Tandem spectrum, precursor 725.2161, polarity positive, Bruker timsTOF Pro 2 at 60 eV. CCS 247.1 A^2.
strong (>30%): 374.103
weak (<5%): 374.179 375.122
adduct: [2M+Na]+
formula: C18H14FN5O2
